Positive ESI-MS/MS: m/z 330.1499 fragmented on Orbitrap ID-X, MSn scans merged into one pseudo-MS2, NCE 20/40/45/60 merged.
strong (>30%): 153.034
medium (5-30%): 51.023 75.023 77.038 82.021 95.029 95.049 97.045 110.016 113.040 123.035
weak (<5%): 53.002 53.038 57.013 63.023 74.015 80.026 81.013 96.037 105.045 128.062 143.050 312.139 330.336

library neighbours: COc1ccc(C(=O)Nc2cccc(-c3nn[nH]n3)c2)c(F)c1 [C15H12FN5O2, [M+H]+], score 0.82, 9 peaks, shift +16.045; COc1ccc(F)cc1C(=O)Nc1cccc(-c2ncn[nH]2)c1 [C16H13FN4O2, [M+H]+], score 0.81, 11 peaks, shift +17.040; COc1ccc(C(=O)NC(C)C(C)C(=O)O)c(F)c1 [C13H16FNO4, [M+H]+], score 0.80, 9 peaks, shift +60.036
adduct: [M+H]+
neutral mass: 329.1427
formula: C19H20FNO3
precursor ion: C19H21FNO3+
rdbe: 10
groups: amide, alcohol, methoxy, benzene ring, aryl fluoride
name: N-(2-cyclopropyl-2-hydroxy-2-phenylethyl)-3-fluoro-4-methoxybenzamide
smiles: COc1ccc(C(=O)NCC(O)(c2ccccc2)C2CC2)cc1F
